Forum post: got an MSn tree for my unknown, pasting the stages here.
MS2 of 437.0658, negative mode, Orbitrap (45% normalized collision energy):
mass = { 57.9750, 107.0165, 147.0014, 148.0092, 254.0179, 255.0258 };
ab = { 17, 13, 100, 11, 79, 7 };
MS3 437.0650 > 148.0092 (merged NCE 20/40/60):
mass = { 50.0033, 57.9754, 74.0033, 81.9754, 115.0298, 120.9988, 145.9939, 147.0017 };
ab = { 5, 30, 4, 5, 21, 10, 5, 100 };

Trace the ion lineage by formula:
C19H21N2O4S3- -(C12H17O4S2)-> C7H4N2S-
- Which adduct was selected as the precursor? [M-H]-
- Assigned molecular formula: C19H22N2O4S3
- Deduced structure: CCCS(=O)(=O)c1nc2ccc(NS(=O)(=O)Cc3cc(C)ccc3C)cc2s1
- Compound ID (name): 1-(2,5-DIMETHYLPHENYL)-N-[2-(PROPANE-1-SULFONYL)-1,3-BENZOTHIAZOL-6-YL]METHANESULFONAMIDE
